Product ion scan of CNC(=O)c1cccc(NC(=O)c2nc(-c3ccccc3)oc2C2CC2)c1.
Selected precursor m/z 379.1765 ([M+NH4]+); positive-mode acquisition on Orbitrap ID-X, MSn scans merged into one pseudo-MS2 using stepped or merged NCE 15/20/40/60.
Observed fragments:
# >30%
230.081, 184.076
# 5-30%
362.150, 331.108, 212.071, 156.081, 133.076, 129.070, 104.049, 103.054
# <5%
120.044, 53.039
